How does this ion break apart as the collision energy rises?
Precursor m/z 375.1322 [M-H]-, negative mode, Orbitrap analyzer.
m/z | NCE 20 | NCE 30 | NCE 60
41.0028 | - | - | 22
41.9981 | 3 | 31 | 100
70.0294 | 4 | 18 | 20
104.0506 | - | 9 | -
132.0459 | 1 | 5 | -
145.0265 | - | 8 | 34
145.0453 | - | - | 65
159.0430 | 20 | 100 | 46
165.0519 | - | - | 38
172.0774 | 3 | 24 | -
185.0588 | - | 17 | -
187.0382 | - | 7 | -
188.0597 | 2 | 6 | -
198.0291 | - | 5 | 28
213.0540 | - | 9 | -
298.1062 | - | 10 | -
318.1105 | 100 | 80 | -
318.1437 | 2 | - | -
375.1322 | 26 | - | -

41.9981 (CNO-) becomes the base peak at high energy, while 318.1105 (C18H15F3NO-) holds that role at low energy.
Question: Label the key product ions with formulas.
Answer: 318.1105 C18H15F3NO-; 185.0588 C10H8F3-; 165.0519 C10H7F2-; 159.0430 C8H6F3-; 145.0453 C10H6F-; 145.0265 C7H4F3-; 70.0294 C3H4NO-; 41.9981 CNO-
Question: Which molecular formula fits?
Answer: C20H19F3N2O2
Question: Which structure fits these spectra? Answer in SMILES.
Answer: CNC(=O)C(NC(=O)C1CC1c1ccc(C(F)(F)F)cc1)c1ccccc1
